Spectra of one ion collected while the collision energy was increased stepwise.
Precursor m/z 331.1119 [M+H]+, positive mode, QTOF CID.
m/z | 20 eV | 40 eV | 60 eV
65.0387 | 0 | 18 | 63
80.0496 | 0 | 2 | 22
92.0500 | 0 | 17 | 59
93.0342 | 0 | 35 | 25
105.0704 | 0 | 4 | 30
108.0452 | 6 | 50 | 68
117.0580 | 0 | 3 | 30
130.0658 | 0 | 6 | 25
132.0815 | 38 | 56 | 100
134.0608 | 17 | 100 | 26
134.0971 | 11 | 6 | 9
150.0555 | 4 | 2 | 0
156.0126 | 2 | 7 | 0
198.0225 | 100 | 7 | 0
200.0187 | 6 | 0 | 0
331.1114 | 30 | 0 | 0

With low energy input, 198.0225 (C8H8NO3S+) is the prominent product ion; with high energy input, 132.0815 (C9H10N+) is.
MolecularFormula: C17H18N2O3S
Assigned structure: CC(=O)Nc1ccc(S(=O)(=O)N2CCCc3ccccc32)cc1
